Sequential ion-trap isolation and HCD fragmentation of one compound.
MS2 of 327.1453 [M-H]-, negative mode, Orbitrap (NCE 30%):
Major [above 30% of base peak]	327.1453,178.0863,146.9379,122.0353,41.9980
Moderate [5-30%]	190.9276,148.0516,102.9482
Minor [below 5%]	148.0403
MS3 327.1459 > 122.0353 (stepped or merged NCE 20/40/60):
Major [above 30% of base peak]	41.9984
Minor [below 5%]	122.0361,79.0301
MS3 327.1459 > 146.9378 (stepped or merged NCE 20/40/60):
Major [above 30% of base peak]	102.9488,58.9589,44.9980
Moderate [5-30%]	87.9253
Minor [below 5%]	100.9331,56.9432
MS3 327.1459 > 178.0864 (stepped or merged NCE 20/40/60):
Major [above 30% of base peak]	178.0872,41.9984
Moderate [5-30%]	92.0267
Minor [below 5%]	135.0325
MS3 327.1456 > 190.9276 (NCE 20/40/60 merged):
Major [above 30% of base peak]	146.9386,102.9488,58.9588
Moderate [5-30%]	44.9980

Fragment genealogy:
C17H19N4O3- -(C12H15NO2)-> C5H4N3O-
C17H19N4O3- -(C7H7N3O)-> C10H12NO2-
Q: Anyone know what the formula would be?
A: C17H20N4O3
Q: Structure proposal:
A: CC(C)Oc1ccc(C(=O)NCCNC(=O)c2cnccn2)cc1
